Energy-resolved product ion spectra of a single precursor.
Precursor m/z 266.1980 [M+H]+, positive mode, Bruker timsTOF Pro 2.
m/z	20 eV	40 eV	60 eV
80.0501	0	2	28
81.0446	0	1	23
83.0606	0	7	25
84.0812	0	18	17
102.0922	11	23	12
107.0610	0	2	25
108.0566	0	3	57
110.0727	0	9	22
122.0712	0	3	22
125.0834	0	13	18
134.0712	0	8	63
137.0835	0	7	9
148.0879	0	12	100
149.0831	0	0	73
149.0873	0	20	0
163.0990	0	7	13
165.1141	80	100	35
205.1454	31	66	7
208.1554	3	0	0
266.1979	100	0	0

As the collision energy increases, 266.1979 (C13H24N5O+) gives way to 148.0879 (C8H10N3+) as the dominant ion.
Assign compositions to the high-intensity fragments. 205.1454 C11H17N4+, 165.1141 C8H13N4+, 163.0990 C8H11N4+, 149.0831 C7H9N4+, 148.0879 C8H10N3+, 134.0712 C7H8N3+, 125.0834 C5H9N4+, 122.0712 C6H8N3+
Suggest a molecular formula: C13H23N5O
What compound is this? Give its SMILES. N1(CCO)C(C)CN(c2nnc(C)c(C)n2)CC1C
